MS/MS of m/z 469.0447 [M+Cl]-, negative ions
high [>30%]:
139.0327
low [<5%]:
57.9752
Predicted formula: C18H19ClN6OS2
Peak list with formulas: 57.9752 CNS-
What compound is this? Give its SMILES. Cc1cc(C)nc(SCc2nnc(SCC(=O)Nc3cccc(Cl)c3)n2C)n1
Instrument: Orbitrap ID-X
Which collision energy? NCE 60
